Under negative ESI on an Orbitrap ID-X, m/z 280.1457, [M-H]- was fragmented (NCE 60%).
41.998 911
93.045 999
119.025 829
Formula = C17H19N3O
Precursor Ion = C17H18N3O-
Fragments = 119.025 C6H3N2O-, 93.045 C5H5N2-, 41.998 CNO-
Diagnostic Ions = 41.998 = cyanate
Smiles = O=C(Nc1ccncc1)N1CCC(Cc2ccccc2)C1
